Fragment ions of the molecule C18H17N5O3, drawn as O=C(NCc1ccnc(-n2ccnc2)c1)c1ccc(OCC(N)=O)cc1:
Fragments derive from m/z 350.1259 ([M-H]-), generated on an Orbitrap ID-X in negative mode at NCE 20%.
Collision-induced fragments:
[173.058:3.5]
[176.046:4.6]
[292.122:82.2]
[293.106:51.1]
[350.127:100.0]
